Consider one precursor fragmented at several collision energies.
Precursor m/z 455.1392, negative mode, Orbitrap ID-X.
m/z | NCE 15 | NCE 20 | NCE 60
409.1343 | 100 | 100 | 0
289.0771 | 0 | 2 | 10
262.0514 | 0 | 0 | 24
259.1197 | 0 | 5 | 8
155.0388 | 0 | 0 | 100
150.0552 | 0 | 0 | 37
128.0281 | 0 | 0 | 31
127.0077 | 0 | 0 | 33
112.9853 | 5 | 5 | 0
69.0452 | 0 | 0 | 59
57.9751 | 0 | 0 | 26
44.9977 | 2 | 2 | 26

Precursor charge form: [M+HCOO]-. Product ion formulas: 409.1343 C21H21N4O3S-. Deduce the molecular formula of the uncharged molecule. C21H22N4O3S. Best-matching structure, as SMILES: CCn1c(CNC(=O)c2ccc(OC)cc2)nnc1SCC(=O)c1ccccc1.
